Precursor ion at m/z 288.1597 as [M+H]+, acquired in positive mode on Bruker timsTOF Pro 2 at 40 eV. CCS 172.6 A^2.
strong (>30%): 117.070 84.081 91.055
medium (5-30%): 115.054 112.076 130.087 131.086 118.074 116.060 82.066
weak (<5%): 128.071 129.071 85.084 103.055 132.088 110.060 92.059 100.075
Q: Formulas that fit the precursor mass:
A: C17H21NO3 (+1.0 ppm), C7H19F2N7O3 (+2.4 ppm), C15H18FN5 (-7.7 ppm); 16 CHNOPSFCl formulas within 10 ppm
Q: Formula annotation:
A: C17H21NO3
Q: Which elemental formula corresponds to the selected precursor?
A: C17H22NO3+
Q: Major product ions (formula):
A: 117.070 C9H9+, 115.054 C9H7+, 112.076 C6H10NO+, 91.055 C7H7+, 84.081 C5H10N+
Q: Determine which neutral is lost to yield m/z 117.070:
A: C8H13NO3
Q: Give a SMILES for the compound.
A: CC1(C(=O)O)CCN(C(=O)CCC=Cc2ccccc2)C1
Q: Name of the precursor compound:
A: 3-methyl-1-(5-phenylpent-4-enoyl)pyrrolidine-3-carboxylic acid
